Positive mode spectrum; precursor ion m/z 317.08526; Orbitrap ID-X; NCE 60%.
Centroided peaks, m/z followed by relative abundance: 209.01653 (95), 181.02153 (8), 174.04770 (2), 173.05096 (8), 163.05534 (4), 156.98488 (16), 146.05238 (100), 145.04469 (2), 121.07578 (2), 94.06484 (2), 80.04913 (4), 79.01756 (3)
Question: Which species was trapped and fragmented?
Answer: [M+H]+
Question: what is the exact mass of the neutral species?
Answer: 316.0779
Question: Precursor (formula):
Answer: C17H15ClFN2O+
Question: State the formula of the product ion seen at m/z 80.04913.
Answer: C5H6N+
Question: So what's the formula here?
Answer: C17H14ClFN2O
Question: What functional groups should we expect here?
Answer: secondary amine, benzene ring, pyridine, furan, aryl fluoride, aryl chloride
Question: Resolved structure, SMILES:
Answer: Fc1ccc(-c2ccc(CNCc3ccncc3)o2)cc1Cl
